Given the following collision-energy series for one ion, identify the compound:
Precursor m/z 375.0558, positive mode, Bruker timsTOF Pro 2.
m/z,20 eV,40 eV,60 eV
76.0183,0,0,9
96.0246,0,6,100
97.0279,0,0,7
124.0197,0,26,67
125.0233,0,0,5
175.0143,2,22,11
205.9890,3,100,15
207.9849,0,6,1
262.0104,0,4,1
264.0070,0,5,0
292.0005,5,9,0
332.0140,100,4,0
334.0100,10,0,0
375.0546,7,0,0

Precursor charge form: [M+H]+
Which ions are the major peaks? 332.0140 C12H9F3N3OS2+; 205.9890 C7H3F3NOS+
From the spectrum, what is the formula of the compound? C14H13F3N4OS2
Give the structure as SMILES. CN1CCc2nc(NC(=O)c3cccnc3SC(F)(F)F)sc2C1
Name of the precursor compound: N-{5-methyl-4H,5H,6H,7H-[1,3]thiazolo[5,4-c]pyridin-2-yl}-2-[(trifluoromethyl)sulfanyl]pyridine-3-carboxamide
